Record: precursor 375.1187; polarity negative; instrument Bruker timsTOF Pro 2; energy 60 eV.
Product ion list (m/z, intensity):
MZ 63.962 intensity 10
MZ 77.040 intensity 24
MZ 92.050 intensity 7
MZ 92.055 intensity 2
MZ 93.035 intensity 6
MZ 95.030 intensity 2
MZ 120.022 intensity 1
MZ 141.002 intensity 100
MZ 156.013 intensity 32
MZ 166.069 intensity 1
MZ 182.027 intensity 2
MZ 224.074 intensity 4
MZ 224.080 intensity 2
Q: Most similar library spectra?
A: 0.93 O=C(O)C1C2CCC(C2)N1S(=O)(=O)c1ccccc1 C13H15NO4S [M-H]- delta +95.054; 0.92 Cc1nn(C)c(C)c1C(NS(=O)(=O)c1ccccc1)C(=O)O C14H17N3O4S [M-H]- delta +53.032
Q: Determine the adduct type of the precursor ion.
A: [M-H]-
Q: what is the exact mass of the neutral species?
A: 376.1257
Q: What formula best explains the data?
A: C19H21FN2O3S
Q: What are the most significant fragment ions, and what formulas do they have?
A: 156.013 C6H6NO2S-, 141.002 C6H5O2S-, 92.050 C6H6N-, 77.040 C6H5-, 63.962 O2S-
Q: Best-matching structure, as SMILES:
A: O=C(NCc1cccc(F)c1)C1CCCN(S(=O)(=O)c2ccccc2)C1
